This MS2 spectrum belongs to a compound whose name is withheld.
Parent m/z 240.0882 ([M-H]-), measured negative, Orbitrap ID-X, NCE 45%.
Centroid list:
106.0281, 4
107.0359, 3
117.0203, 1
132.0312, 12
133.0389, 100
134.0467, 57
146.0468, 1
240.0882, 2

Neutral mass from [M-H]-: 240.0882 + 1.0073 = 241.0955 Da.
Within 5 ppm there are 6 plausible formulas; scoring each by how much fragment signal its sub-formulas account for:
C12H19NS2 -1.7 ppm, 0%
C7H11F4N5 +1.7 ppm, 56%
C11H15NO5 +1.9 ppm, 0%
C8H16FNO6 -2.9 ppm, 0%
C12H11N5O -3.7 ppm, 100%
Chosen: C12H11N5O. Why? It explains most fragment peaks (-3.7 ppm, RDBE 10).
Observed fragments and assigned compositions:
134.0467 C5H4N5-, loss of C7H6O; deprotonated adenine
133.0389 C5H3N5-, loss of C7H7O
132.0312 C5H2N5-, loss of C7H8O
Suggested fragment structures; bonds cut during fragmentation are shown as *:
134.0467 *Nc1ncnc2nc[nH]c12
133.0389 *Nc1ncnc2nc[nH]c12
132.0312 *Nc1ncnc2nc[nH]c12
Assigned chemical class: Purines and purine derivatives
The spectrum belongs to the C12H11N5O compound Oc1cccc(CNc2ncnc3nc[nH]c23)c1.
